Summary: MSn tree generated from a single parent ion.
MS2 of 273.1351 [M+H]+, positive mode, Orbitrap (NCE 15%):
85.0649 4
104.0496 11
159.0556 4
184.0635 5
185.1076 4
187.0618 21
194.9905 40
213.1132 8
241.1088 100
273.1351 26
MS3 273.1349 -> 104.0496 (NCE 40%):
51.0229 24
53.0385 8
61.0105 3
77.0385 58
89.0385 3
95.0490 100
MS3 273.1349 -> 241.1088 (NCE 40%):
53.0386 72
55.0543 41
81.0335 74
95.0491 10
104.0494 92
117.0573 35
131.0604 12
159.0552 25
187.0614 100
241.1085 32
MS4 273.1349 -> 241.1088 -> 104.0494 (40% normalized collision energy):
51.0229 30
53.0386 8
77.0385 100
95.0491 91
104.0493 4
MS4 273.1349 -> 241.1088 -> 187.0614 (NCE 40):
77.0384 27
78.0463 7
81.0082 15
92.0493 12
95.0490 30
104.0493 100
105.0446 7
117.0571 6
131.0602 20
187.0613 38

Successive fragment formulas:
C14H17N4O2+ -(CH4O)-> C13H13N4O+ -(C4H6)-> C9H7N4O+
Question: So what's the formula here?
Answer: C14H16N4O2
Question: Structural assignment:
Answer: COC(C(=O)Nc1cn(-c2ccccc2)nn1)C1CC1
